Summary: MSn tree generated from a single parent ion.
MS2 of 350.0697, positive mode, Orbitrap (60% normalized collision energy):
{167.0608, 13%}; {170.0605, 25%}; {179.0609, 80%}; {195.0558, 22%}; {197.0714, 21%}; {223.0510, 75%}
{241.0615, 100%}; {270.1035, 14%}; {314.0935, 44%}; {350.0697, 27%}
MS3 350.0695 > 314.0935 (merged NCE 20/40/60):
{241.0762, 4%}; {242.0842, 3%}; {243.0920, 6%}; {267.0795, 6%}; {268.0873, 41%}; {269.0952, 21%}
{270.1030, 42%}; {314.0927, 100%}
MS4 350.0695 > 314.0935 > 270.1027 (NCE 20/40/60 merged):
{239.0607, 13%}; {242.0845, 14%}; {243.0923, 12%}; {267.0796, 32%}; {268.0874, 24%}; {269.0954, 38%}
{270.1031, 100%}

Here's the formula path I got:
C19H13ClN3O2+ -(ClH)-> C19H12N3O2+ -(CO2)-> C18H12N3+
{"adduct": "[M+H]+", "formula": "C19H12ClN3O2", "class": "Organoheterocyclic compounds > Diazanaphthalenes > Naphthyridines", "smiles": "c1nccc2c(Nc3cccc(Cl)c3)nc3cc(C(=O)O)ccc3c12", "name": "Silmitasertib"}
